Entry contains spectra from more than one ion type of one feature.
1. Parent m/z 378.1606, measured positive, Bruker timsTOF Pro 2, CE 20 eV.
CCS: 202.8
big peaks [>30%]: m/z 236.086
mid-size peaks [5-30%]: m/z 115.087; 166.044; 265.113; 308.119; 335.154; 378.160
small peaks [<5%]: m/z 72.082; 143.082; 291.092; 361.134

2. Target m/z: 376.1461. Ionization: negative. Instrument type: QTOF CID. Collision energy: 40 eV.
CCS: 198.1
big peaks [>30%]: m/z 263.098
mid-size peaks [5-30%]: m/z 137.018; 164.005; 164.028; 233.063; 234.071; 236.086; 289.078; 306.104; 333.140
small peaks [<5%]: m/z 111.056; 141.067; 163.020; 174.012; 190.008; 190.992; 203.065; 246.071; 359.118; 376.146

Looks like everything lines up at 377.1533 from 378.1606 as [M+H]+; 377.1534 from 376.1461 as [M-H]- neutral.
Q: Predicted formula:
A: C17H23N5O3S
Q: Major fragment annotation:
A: from the [M+H]+ precursor, 335.154 C16H23N4O2S+; 308.119 C13H18N5O2S+; 265.113 C12H17N4OS+; 236.086 C11H14N3OS+; 166.044 C7H8N3S+
Q: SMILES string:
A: C(CC)C(NC(N)=O)C(=O)Nc1ccc2nc(NC(=O)CCC)sc2c1
Q: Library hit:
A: (2R)-N-(2-butanamido-1,3-benzothiazol-6-yl)-2-(carbamoylamino)pentanamide
